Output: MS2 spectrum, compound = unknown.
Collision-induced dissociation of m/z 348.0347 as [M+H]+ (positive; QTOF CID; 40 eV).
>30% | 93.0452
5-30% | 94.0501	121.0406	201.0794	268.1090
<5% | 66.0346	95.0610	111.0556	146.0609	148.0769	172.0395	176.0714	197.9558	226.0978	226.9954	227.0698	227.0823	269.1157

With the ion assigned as [M+H]+, the free molecule has mass 348.0347 - 1.0073 = 347.0274.
The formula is C15H14BrN3O2 (+1.4 ppm, RDBE 10).
Major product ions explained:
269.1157 C15H15N3O2+, loss of a bromine radical (Br)
268.1090 C15H14N3O2+, loss of hydrogen bromide (BrH)
176.0714 C10H10NO2+, loss of C5H5BrN2
148.0769 C9H10NO+, loss of C6H5BrN2O
121.0406 C6H5N2O+, loss of C9H10BrNO
95.0610 C5H7N2+, loss of C10H8BrNO2
93.0452 C5H5N2+, loss of C10H10BrNO2
Match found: C15H14BrN3O2 / Cc1cnc(C(=O)N2CC(C)Oc3ccc(Br)cc32)cn1
